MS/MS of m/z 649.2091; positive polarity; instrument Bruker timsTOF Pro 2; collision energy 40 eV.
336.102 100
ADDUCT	[2M+Na]+
FORMULA	C18H16FNO3
